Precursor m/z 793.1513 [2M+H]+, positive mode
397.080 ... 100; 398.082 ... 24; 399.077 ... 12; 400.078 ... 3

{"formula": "C19H16N4O2S2", "rdbe": "14", "instrument": "Bruker timsTOF Pro 2", "collision_energy": "40 eV", "ccs": "262.8"}
